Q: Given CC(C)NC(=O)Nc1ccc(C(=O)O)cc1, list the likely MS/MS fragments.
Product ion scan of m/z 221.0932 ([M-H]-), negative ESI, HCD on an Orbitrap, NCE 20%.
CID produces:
|Product m/z|int|ion|
|---|---|---|
|92.0505|100|C6H6N-|
|177.1029|86|C10H13N2O-|
|221.0927|39|C11H13N2O3-|
|136.0402|24|C7H6NO2-|
